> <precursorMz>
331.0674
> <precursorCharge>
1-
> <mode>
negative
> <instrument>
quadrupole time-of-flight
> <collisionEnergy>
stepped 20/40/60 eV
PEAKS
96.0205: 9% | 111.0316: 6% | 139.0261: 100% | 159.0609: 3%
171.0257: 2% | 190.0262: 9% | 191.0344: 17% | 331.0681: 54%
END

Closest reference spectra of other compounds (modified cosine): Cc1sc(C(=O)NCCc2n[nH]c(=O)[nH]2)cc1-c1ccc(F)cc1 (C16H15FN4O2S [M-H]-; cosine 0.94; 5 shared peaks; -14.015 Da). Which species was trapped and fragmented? [M-H]-. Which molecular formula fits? C15H13FN4O2S. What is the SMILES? Cc1sc(C(=O)NCc2n[nH]c(=O)[nH]2)cc1-c1ccc(F)cc1.
